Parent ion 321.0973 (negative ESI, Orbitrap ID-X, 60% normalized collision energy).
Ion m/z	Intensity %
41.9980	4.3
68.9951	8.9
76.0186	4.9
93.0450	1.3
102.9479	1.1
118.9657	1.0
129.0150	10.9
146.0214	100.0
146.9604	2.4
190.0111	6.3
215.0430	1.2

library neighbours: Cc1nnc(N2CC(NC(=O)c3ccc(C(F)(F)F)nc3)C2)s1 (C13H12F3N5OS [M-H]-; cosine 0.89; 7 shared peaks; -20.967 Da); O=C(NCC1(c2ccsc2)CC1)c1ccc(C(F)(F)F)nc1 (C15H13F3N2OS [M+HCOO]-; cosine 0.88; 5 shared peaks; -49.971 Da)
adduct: [M-H]-
candidate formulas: C15H13F3N4O (+1.3 ppm), C8H21F2N4O3PS (+1.8 ppm), C13H18F3N2O2P (-3.8 ppm), C12H20ClFN4OS (+4.8 ppm); 33 CHNOPSFCl formulas within 5 ppm
formula: C15H13F3N4O
rdbe: 10
smiles: O=C(NC1CN(c2ccccn2)C1)c1ccc(C(F)(F)F)nc1
